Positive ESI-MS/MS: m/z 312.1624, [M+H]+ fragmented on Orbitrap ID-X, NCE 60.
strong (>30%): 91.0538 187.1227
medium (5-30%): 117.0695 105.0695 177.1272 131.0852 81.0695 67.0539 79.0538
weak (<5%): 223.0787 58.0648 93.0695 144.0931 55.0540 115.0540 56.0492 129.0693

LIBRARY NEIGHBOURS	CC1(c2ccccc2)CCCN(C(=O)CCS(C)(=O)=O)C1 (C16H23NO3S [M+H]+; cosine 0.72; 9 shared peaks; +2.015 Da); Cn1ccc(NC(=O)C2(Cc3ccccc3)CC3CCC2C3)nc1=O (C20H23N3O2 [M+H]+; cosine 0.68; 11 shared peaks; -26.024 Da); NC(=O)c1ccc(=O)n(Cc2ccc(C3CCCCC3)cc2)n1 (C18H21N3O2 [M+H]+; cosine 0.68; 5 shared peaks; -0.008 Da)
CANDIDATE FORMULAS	C14H27F2NS2 (-0.6 ppm), C16H25NO3S (-1.3 ppm), C17H18FN5 (+1.6 ppm), C9H22FN7O2S (+3.7 ppm), C16H23ClFN3 (-4.3 ppm); 12 CHNOPSFCl formulas within 5 ppm
FORMULA	C16H25NO3S
FRAGMENTS	131.0852 C10H11+; 117.0695 C9H9+; 105.0695 C8H9+; 91.0538 C7H7+; 81.0695 C6H9+
SMILES	COCCCNS(=O)(=O)c1ccc(C2CCCCC2)cc1
